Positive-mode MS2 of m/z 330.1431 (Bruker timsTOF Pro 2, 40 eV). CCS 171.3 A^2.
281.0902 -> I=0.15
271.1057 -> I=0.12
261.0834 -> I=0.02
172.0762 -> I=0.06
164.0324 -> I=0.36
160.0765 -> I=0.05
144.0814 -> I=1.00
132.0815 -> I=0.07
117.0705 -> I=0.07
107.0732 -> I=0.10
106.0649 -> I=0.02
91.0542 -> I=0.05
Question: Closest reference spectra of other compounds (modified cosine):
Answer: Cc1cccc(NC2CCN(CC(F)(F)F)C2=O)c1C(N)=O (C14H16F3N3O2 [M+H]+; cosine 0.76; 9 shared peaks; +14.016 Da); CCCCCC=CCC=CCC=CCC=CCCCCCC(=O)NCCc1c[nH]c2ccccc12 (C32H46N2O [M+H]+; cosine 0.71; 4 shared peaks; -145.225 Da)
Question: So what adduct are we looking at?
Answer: [M+H]+
Question: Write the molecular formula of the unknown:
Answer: C15H18F3N3O2
Question: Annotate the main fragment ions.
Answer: 281.0902 C14H12F3N2O+, 271.1057 C13H14F3N2O+, 164.0324 C6H5F3NO+
Question: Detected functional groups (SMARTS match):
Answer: amide, lactam, aniline nitrogen, benzene ring, trifluoromethyl
Question: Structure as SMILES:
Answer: CNC(=O)c1cc(C)ccc1NC1CCN(CC(F)(F)F)C1=O
